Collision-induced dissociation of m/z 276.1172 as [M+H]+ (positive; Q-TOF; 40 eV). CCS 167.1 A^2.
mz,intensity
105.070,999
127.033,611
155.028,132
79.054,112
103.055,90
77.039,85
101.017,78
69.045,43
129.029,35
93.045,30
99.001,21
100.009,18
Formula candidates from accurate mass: C10H20ClF2NO3 (-0.2 ppm), C14H17N3OS (+2.5 ppm), C16H18ClNO (+8.1 ppm), C16H15F2NO (-8.2 ppm); 26 CHNOPSFCl formulas within 10 ppm. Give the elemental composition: C14H17N3OS. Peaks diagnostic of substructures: 77.039 = phenyl. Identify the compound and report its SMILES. CC(Sc1ncc[nH]1)C(=O)NC(C)c1ccccc1. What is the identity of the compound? 2-(1H-imidazol-2-ylsulfanyl)-N-(1-phenylethyl)propanamide.
